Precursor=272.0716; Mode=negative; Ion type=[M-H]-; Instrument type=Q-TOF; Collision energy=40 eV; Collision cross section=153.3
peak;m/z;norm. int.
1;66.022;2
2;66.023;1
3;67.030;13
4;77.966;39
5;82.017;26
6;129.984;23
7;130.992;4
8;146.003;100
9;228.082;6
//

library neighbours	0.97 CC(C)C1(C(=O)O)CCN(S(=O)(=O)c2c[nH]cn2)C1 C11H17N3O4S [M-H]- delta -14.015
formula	C10H15N3O4S
fragments	228.082 C9H14N3O2S-; 146.003 C3H4N3O2S-; 130.992 C3H3N2O2S-; 129.984 C3H2N2O2S-; 77.966 NO2S-; 67.030 C3H3N2-
smiles	CCC1(C(=O)O)CCN(S(=O)(=O)c2cnc[nH]2)C1
